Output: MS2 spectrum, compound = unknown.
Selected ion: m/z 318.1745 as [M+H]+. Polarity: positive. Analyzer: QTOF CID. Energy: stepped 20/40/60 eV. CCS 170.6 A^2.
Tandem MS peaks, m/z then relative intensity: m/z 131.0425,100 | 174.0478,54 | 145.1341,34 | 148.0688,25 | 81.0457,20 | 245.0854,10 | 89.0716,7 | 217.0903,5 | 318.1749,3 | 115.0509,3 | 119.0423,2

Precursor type [M+H]+; M(neutral) = 318.1745 - 1.0073 = 317.1672 Da.
Tolerance 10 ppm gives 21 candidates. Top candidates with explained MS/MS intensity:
C14H25FN3O2P +1.2 ppm, 100%
C13H21F2N5O2 +2.8 ppm, 100%
C18H21F2N3 -9.9 ppm, 77%
Equal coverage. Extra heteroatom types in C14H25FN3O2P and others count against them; C13H21F2N5O2 stands (+2.8 ppm, RDBE 5).
Diagnostic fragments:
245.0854 C9H11F2N4O2+, loss of C4H11N
217.0903 C8H11F2N4O+, loss of C5H11NO
174.0478 C6H6F2N3O+, loss of C7H16N2O
148.0688 C5H8F2N3+, loss of C8H14N2O2
145.1341 C7H17N2O+, loss of C6H5F2N3O
131.0425 C5H5F2N2+, loss of C8H17N3O2
115.0509 C4H7N2O2+, loss of C9H15F2N3
89.0716 C3H9N2O+, loss of C10H13F2N3O
Each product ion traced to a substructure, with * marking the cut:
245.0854 *C(=O)C(C)NC(=O)NCc1nccn1C(F)F
217.0903 *C(C)NC(=O)NCc1nccn1C(F)F
174.0478 *C(=O)NCc1nccn1C(F)F
148.0688 *NCc1nccn1C(F)F
Here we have N-tert-butyl-2-[({[1-(difluoromethyl)-1H-imidazol-2-yl]methyl}carbamoyl)amino]propanamide, C13H21F2N5O2, whose SMILES is CC(NC(=O)NCc1nccn1C(F)F)C(=O)NC(C)(C)C.
WARNING: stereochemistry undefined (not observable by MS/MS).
